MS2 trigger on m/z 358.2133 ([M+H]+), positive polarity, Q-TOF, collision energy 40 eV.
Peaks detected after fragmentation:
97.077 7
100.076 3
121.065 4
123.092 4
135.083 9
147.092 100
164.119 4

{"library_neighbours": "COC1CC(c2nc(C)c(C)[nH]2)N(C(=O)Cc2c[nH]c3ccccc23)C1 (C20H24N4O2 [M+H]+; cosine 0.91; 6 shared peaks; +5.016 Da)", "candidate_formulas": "C20H27N3O3 (+2.2 ppm), C18H29F2N3S (+2.8 ppm), C10H28FN9O2S (-2.9 ppm), C17H31N3O3S (-7.2 ppm), C14H32ClN3O5 (+8.3 ppm); 41 CHNOPSFCl formulas within 10 ppm", "formula": "C20H27N3O3", "fragments": "164.119 C9H14N3+, 147.092 C9H11N2+, 123.092 C7H11N2+, 121.065 C8H9O+, 97.077 C5H9N2+", "rdbe": "9", "smiles": "COc1cccc(CCC(=O)N2CC(OC)CC2c2nc(C)c(C)[nH]2)c1"}
